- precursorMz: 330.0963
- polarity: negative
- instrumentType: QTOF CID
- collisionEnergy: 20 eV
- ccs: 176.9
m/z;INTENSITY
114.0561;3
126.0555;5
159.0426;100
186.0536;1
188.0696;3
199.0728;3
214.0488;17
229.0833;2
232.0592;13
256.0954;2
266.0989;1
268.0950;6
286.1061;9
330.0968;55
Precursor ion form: [M-H]-. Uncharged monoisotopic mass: 331.1031. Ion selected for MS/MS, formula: C15H15F3NO4-. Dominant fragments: 286.1061 C14H15F3NO2-; 268.0950 C14H13F3NO-; 232.0592 C10H9F3NO2-; 214.0488 C10H7F3NO-; 159.0426 C8H6F3-. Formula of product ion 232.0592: C10H9F3NO2-. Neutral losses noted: CO2 (carbon dioxide) to 286.1061. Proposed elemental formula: C15H16F3NO4. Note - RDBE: 7. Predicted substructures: carboxylic acid; amide; benzene ring; trifluoromethyl. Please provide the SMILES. O=C(O)CN(Cc1ccc(C(F)(F)F)cc1)C(=O)C1CCOC1.
